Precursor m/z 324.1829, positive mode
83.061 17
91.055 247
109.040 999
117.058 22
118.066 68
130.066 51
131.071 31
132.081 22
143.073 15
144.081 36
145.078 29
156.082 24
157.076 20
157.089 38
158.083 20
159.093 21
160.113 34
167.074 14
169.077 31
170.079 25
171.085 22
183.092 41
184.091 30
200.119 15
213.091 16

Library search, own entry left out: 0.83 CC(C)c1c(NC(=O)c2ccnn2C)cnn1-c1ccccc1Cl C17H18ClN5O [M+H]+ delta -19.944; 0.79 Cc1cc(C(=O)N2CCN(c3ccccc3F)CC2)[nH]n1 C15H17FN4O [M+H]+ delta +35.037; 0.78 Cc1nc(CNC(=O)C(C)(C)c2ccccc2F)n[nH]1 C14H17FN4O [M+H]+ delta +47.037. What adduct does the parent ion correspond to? [M+H]+. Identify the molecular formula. C18H21N5O. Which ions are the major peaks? 183.092 C12H11N2+; 109.040 C5H5N2O+; 91.055 C7H7+. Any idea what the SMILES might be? n1cc(NC(=O)c2ccnn2C)c(CCC)n1-c1cccc(C)c1. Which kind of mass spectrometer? Bruker timsTOF Pro 2. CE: 60 eV. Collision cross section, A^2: 184.2.
